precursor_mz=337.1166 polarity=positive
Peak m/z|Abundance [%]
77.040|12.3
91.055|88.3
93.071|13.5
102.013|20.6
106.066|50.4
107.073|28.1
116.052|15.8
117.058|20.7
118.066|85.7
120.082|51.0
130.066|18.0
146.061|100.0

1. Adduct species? [M+H]+
2. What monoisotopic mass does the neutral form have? 336.1079
3. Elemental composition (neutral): C15H20N4OS2
4. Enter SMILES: Cc1ccccc1NC(=O)CSc1nnc(NCC(C)C)s1
5. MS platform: Bruker timsTOF Pro 2
6. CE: 60 eV
7. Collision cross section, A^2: 184.9
